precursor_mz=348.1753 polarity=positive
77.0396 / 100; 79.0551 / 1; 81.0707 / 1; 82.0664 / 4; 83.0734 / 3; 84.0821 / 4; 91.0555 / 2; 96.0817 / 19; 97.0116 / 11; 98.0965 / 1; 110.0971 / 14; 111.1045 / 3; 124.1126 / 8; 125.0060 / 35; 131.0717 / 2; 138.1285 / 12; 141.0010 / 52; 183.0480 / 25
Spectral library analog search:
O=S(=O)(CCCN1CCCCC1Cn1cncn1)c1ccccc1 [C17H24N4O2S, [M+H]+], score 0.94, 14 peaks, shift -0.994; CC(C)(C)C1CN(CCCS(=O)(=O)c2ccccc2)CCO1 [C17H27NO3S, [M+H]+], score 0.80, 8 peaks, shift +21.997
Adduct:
[M+H]+
State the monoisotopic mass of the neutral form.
347.1667
Elemental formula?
C18H25N3O2S
Assign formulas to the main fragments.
183.0480 C9H11O2S+; 141.0010 C6H5O2S+; 138.1285 C9H16N+; 125.0060 C6H5OS+; 110.0971 C7H12N+; 97.0116 C5H5S+; 96.0817 C6H10N+; 77.0396 C6H5+
Detected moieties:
sulfone; tertiary amine; benzene ring; piperidine; pyrazole
Propose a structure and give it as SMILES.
O=S(=O)(CCCN1CCCCC1Cn1cccn1)c1ccccc1
Name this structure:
1-[3-(benzenesulfonyl)propyl]-2-[(1H-pyrazol-1-yl)methyl]piperidine
Instrument:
Bruker timsTOF Pro 2
Energy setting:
60 eV
Collision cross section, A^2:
176.8
